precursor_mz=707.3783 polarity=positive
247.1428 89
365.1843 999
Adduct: [2M+Na]+
Neutral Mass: 342.1943
Formula: C20H26N2O3
Smiles: O=C(NC1COc2ccccc21)C1CCCCC1C(=O)N1CCCC1
Instrument: Bruker timsTOF Pro 2
Collision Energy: 60 eV
Ccs: 265.1
